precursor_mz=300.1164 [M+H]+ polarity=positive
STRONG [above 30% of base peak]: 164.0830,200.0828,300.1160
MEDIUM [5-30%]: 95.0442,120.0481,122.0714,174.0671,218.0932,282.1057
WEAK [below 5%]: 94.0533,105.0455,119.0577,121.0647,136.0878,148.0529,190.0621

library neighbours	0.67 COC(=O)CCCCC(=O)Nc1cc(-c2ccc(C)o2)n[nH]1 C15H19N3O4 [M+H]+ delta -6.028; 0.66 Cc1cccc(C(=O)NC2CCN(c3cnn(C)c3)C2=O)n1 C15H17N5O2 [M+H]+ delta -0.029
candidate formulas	C13H15F2N3O3 (+3.3 ppm), C8H16ClF2N7O (+6.1 ppm), C10H19F2N3O3S (-8.0 ppm), C12H17N3O6 (-8.7 ppm); 32 CHNOPSFCl formulas within 10 ppm
formula	C13H15F2N3O3
precursor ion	C13H16F2N3O3+
fragments	282.1057 C13H14F2N3O2+, 200.0828 C8H11FN3O2+, 122.0714 C6H8N3+
smiles	Cc1ccc(-c2cc(NC(=O)CCOCC(F)F)[nH]n2)o1
instrument	Bruker timsTOF Pro 2
collision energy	20/40/60 eV combined
ccs	166.9
